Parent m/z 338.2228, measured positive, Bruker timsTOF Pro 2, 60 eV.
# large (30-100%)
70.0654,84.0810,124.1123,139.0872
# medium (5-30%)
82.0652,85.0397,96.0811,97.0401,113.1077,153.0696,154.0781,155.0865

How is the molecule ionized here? [M+H]+. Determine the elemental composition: C21H27N3O. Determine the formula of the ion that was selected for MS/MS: C21H28N3O+. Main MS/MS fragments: 155.0865 C12H11+; 139.0872 C7H11N2O+; 124.1123 C8H14N+; 84.0810 C5H10N+; 70.0654 C4H8N+. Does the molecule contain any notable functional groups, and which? tertiary amine; urea; benzene ring; pyrrolidine. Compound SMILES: O=C(NCCc1cccc2ccccc12)N1CCC(N2CCCC2)C1.
